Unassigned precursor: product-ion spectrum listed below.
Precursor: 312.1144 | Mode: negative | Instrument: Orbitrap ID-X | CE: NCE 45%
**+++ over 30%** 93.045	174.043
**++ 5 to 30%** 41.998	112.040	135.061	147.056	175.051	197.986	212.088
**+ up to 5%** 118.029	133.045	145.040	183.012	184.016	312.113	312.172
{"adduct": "[M-H]-", "neutral_mass": "313.1227", "precursor_ion": "C17H15FN3O2-", "formula": "C17H16FN3O2", "rdbe": "11", "smiles": "CN1C(=O)CC(C(=O)Nc2ccncc2)C1c1ccc(F)cc1"}
